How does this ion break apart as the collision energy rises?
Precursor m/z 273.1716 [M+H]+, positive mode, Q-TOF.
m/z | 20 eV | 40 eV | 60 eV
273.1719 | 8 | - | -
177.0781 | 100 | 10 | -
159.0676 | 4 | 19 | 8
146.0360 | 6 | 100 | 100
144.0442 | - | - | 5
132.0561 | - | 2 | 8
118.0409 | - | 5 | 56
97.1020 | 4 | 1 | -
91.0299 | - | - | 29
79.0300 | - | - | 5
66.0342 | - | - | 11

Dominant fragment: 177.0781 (C8H9N4O+) at low energy, 146.0360 (C7H4N3O+) at high energy.
{"formula": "C15H20N4O", "smiles": "c1ccnc2nc(C(=O)N(C)C3CCCCC3C)cn12", "name": "N-methyl-N-(2-methylcyclohexyl)imidazo[1,2-a]pyrimidine-2-carboxamide"}
